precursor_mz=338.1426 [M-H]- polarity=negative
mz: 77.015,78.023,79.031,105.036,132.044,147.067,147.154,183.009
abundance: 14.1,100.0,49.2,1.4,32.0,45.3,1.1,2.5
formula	C18H18FN5O
precursor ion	C18H17FN5O-
smiles	c1(F)cccc(C2CC(NC(=O)Nc3ccc4nc(C)nn4c3)C2)c1
instrument	Bruker timsTOF Pro 2
collision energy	60 eV
ccs	191.1
